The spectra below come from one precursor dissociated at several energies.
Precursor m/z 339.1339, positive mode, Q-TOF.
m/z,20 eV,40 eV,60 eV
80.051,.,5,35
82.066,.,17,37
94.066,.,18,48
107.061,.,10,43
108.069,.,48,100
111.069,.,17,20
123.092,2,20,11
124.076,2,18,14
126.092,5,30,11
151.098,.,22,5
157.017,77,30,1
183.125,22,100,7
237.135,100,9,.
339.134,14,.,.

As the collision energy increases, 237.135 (C11H17N4O2+) gives way to 108.069 (C6H8N2+) as the dominant ion.
Adduct: [M+H]+
Fragments: 237.135 C11H17N4O2+, 183.125 C8H15N4O+, 157.017 C6H6ClN2O+, 151.098 C7H11N4+, 126.092 C7H12NO+, 124.076 C7H10NO+, 108.069 C6H8N2+, 107.061 C6H7N2+
Formula: C14H19ClN6O2
Smiles: COC1CN(C(=O)CCn2cc(Cl)cn2)CC1c1cn(C)nn1
